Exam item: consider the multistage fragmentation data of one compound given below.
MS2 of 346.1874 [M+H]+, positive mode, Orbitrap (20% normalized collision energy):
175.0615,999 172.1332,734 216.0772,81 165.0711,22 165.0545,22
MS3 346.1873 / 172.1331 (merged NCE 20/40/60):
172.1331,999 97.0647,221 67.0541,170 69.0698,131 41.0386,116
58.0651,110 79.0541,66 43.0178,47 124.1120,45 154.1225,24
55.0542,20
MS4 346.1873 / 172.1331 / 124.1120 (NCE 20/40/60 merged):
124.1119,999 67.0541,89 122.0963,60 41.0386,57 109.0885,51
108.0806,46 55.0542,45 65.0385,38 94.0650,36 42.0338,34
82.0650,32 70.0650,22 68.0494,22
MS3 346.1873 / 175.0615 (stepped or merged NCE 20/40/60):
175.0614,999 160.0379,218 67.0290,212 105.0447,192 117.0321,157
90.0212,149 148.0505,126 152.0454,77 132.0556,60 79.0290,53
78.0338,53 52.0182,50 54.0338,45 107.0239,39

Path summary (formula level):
C17H24N5O3+, minus C8H6N4O gives C9H18NO2+, minus CH4O2 gives C8H14N+
C17H24N5O3+, minus C9H17NO2 gives C8H7N4O+
Question: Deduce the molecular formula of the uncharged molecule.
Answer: C17H23N5O3
Question: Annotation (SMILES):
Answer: Cc1cc2nccc(NC(=O)N3CC(C)OC4(CCOCC4)C3)n2n1
